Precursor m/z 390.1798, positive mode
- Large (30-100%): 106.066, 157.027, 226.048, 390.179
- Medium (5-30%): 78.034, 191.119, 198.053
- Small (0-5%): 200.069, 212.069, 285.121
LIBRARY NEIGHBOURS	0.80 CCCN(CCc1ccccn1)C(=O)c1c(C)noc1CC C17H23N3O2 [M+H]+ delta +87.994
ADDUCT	[M+H]+
CANDIDATE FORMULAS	C21H22F3N3O (+2.6 ppm), C12H29Cl2N7O3 (+4.2 ppm), C16H29ClN5O2P (-5.7 ppm), C11H27N5O10 (-8.4 ppm); 87 CHNOPSFCl formulas within 10 ppm
FORMULA	C21H22F3N3O
FRAGMENTS	226.048 C11H7F3NO+; 198.053 C10H7F3N+; 191.119 C11H15N2O+; 106.066 C7H8N+; 78.034 C5H4N+
SMILES	CCCN(CCc1ccccn1)C(=O)c1cc2cc(C(F)(F)F)ccc2n1C
INSTRUMENT	Bruker timsTOF Pro 2
COLLISION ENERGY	stepped 20/40/60 eV
CCS	196.4
